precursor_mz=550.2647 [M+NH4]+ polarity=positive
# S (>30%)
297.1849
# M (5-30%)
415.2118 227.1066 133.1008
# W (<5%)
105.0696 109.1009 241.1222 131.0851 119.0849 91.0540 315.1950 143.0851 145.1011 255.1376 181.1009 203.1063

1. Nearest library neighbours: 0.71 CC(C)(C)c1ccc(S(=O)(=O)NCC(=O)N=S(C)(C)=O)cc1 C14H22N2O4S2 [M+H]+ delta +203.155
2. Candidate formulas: C28H36O10 (+0.1 ppm), C23H33FN10S2 (-1.2 ppm), C24H44Cl2F2N2S2 (+3.3 ppm); 185 CHNOPSFCl formulas within 5 ppm
3. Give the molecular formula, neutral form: C28H36O10
4. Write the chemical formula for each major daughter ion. 415.2118 C24H31O6+, 297.1849 C20H25O2+, 227.1066 C15H15O2+, 133.1008 C10H13+, 105.0696 C8H9+
5. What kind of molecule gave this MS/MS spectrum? Terpene lactones
6. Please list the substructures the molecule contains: carboxylic acid, ester, lactone
7. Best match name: Dehydroandrographolide succinate
8. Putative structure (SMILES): C=C1CCC2C(C)(COC(=O)CCC(=O)O)C(OC(=O)CCC(=O)O)CCC2(C)C1C=CC1=CCOC1=O
9. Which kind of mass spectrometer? Orbitrap ID-X
10. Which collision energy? stepped or merged NCE 15/20/60
